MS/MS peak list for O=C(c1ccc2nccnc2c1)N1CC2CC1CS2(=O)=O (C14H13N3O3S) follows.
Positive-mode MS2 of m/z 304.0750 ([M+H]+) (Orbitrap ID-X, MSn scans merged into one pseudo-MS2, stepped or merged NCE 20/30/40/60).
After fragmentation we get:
  Ion m/z Rel. Int. Annotation
  51.0229        10     C4H3+
  75.0228        16
  78.0337         9    C5H4N+
  92.0494         7    C6H6N+
 102.0338        33
 110.0058        27
 120.0443        11
 129.0446        33   C8H5N2+
 130.0399        19
 130.0521        10   C8H6N2+
 140.0341        40
 147.0552        26
 157.0396       100  C9H5N2O+
 157.0509        30
 168.0656        21
 177.0661         7
 304.0754        66 C14H14N3O3S+
